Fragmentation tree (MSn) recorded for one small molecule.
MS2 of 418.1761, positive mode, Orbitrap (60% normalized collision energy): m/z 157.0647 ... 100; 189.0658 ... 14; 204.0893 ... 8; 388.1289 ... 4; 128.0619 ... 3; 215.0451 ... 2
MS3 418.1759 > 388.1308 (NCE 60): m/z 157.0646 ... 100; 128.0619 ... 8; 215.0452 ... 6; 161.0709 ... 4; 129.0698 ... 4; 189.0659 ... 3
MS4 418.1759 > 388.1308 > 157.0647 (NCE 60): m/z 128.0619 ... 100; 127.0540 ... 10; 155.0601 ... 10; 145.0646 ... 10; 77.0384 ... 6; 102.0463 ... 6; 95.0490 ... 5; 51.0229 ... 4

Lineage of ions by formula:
C24H24N3O4+ -(C2H6)-> C22H18N3O4+ -(C11H9N3O3)-> C11H9O+
1. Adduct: [M+H]+
2. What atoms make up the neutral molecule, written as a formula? C24H23N3O4
3. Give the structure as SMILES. COc1ccc(OC)c(-c2cc(C(=O)NCc3ccc(-c4ccoc4)cc3)n(C)n2)c1
